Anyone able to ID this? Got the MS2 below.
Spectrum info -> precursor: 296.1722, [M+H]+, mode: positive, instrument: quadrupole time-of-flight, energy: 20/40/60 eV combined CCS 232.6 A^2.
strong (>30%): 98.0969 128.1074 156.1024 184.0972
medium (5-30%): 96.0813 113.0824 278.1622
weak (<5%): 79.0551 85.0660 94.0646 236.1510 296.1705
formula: C13H21N5O3
groups: amide; lactam; methoxy
smiles: COC1CCCCN(CC(=O)Nc2nc(C)n(C)n2)C1=O
